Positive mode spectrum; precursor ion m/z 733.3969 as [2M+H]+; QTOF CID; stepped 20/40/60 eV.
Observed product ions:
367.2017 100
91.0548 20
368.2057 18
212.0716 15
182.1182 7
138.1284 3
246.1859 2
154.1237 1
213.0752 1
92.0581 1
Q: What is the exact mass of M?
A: 366.1943
Q: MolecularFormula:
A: C22H26N2O3
Q: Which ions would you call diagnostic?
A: 91.0548 = benzyl/tropylium
Q: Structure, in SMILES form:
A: O=C(c1ccc(OCc2ccccc2)nc1)N1CCC(C2CCCO2)CC1
